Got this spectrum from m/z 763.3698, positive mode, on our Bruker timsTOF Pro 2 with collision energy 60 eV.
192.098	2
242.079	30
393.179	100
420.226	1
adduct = [2M+Na]+
neutral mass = 370.1893
formula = C21H26N2O4
fragments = 393.179 C21H26N2NaO4+, 242.079 C12H13NNaO3+
smiles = O=C1Nc2ccccc2CC1CCC(=O)N1C(C(=O)O)CC2CCCCC21
